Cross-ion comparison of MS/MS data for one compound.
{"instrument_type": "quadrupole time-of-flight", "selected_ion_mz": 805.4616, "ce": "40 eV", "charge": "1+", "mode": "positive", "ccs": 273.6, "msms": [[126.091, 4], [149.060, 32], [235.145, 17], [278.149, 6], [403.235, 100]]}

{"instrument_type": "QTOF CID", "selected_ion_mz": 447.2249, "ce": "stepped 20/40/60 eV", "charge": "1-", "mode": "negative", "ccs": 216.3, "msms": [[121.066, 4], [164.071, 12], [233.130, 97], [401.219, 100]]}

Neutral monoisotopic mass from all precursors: 402.2272 from 805.4616 as [2M+H]+; 402.2267 from 447.2249 as [M+HCOO]-.
Formula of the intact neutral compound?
C21H30N4O4
Key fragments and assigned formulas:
from the [2M+H]+ precursor, 403.235 C21H31N4O4+; 278.149 C14H20N3O3+; 235.145 C13H19N2O2+; 149.060 C9H9O2+; 126.091 C7H12NO+
2D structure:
CCCN1CC(NC(=O)N2CCN(C(=O)c3ccc(C)c(OC)c3)CC2)CC1=O
